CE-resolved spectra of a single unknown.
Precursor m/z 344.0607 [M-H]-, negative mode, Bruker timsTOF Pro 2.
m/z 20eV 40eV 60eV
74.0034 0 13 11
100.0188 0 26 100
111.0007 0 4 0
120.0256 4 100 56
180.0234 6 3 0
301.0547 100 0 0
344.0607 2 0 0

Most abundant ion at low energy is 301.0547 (C16H11ClFN2O-); at high energy it is 100.0188 (C7H2N-).
1. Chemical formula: C17H13ClFN3O2
2. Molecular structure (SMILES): CC(NC(=O)c1ccc(F)c(C#N)c1)(C(N)=O)c1cccc(Cl)c1
